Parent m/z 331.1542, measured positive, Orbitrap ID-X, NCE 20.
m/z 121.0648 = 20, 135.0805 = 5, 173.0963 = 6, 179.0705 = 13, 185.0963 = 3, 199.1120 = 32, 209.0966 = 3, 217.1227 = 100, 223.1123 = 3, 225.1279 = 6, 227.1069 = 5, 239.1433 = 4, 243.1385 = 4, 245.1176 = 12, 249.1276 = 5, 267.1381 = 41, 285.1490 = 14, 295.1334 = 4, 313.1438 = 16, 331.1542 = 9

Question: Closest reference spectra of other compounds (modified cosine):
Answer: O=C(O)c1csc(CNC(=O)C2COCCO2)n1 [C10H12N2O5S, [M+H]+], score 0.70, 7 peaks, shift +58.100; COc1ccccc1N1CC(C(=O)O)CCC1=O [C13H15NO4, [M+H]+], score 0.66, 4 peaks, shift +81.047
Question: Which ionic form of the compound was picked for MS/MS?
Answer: [M+H]+
Question: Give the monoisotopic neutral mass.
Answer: 330.1467
Question: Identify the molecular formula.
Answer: C19H22O5
Question: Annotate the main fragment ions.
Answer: 313.1438 C19H21O4+, 267.1381 C18H19O2+, 217.1227 C14H17O2+, 199.1120 C14H15O+, 121.0648 C8H9O+
Question: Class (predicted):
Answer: Prenol lipids / Terpene lactones
Question: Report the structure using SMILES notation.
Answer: CC1=CC(=O)CC2C1(O)CCC(C)C21CC(c2ccoc2)OC1=O
Question: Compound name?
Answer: 5'-(furan-3-yl)-4a-hydroxy-4,7-dimethylspiro[5,6,7,8a-tetrahydro-1H-naphthalene-8,3'-oxolane]-2,2'-dione
